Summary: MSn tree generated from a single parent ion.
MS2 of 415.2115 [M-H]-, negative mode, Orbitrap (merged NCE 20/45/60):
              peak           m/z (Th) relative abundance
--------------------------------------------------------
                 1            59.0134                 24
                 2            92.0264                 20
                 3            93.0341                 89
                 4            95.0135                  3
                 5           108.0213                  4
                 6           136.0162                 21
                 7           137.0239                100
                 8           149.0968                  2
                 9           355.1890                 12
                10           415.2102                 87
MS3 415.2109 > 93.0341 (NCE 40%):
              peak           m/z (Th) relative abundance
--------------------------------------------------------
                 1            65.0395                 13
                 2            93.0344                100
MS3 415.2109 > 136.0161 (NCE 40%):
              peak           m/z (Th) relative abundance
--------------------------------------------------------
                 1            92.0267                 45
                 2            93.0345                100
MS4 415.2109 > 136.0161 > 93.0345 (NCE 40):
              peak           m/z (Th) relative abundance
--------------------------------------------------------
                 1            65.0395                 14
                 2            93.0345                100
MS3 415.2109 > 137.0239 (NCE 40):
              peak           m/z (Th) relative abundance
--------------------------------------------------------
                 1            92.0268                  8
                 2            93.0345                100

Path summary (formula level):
C24H31O6- -(C18H26O5)-> C6H5O-
C24H31O6- -(C17H27O3)-> C7H4O3-
C24H31O6- -(C17H26O3)-> C7H5O3-
{"formula": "C24H32O6", "class": "Prenol lipids / Sesquiterpenoids", "np_class": "Terpenoids / Sesquiterpenoids / Daucane sesquiterpenoids", "smiles": "CC(=O)OC1CC(O)(C(C)C)C2C(OC(=O)c3ccc(O)cc3)CC(C)=CCC12C", "name": "8-Daucene-2,4,6-triol, O-(4-Hydroxybenzoyl), 2-Ac"}
